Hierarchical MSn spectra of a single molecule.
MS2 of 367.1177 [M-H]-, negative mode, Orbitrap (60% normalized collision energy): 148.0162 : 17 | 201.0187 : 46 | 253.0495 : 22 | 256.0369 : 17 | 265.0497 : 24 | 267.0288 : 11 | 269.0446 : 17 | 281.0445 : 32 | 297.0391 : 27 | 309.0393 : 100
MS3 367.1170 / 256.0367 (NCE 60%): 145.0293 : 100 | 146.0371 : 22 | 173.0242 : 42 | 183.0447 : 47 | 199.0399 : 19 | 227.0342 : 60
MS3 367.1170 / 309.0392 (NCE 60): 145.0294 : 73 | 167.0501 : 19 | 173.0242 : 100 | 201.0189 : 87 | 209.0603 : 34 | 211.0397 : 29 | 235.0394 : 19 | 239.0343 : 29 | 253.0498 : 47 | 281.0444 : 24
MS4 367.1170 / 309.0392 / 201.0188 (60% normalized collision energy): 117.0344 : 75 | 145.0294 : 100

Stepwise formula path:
C21H19O6-, minus C7H11O gives C14H8O5-
C21H19O6-, minus C4H10 gives C17H9O6-, minus C6H4O2 gives C11H5O4-
formula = C21H20O6
np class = Shikimates and Phenylpropanoids / Coumarins
smiles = COc1c(CC=C(C)C)c(O)cc2oc(=O)c(-c3ccc(O)cc3O)cc12
name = Glycycoumarin
reported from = Glycyrrhiza uralensis, Glycyrrhiza glabra, Glycyrrhiza aspera, Glycyrrhiza inflata
